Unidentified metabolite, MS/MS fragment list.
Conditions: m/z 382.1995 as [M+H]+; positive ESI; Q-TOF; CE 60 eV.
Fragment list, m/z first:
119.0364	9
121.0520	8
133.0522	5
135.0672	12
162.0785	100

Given [M+H]+, one obtains M = 382.1995 - 1.0073 = 381.1922 Da.
Of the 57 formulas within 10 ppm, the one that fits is C19H23N7O2 (+2.4 ppm, RDBE 12).
Top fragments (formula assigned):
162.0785 C7H8N5+, loss of C12H16N2O2
133.0522 C6H5N4+, loss of C13H19N3O2
121.0520 C5H5N4+, loss of C14H19N3O2
119.0364 C5H3N4+, loss of C14H21N3O2
Likely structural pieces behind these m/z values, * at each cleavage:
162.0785 *CN(C)c1ncnc2nc[nH]c12
121.0520 *c1ncnc2nc[nH]c12
119.0364 *c1ncnc2nc[nH]c12
The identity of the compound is COc1ccccc1N1CCC(NC(=O)CN(C)c2ncnc3nc[nH]c23)C1, formula C19H23N7O2.
